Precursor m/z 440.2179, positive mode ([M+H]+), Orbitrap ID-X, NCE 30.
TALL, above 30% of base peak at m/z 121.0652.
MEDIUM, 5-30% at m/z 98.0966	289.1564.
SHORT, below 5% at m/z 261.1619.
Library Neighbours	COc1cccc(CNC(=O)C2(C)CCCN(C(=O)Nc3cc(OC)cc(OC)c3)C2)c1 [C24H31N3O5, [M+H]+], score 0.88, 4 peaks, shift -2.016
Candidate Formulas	C24H29N3O5 (-0.2 ppm), C17H26F5N7O (-2.9 ppm), C17H26FN9O4 (+3.3 ppm), C17H34FN5O3S2 (+4.4 ppm); 61 CHNOPSFCl formulas within 5 ppm
Formula	C24H29N3O5
Precursor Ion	C24H30N3O5+
Smiles	C1CN(C(=O)Nc2ccc3c(c2)OCCO3)CC(C)(C(=O)NCc2cccc(OC)c2)C1
Name	N1-(2,3-DIHYDRO-1,4-BENZODIOXIN-6-YL)-N3-[(3-METHOXYPHENYL)METHYL]-3-METHYLPIPERIDINE-1,3-DICARBOXAMIDE
